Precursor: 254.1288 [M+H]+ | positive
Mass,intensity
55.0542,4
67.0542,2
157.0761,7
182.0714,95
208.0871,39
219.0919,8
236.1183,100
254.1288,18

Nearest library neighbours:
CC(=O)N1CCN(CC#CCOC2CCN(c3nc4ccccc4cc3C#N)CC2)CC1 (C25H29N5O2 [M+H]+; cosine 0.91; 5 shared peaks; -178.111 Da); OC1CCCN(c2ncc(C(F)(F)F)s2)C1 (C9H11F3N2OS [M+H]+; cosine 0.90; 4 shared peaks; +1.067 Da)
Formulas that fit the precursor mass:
C15H15N3O (0.0 ppm), C7H17ClFN7 (-1.1 ppm), C7H19N5O3S (+2.6 ppm), C12H16FN3O2 (-4.5 ppm)
Molecular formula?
C15H15N3O
What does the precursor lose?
H2O (water) to 236.1183
Output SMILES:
N#Cc1cc2ccccc2nc1N1CCC(O)CC1
MS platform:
Orbitrap ID-X
CE:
NCE 30%
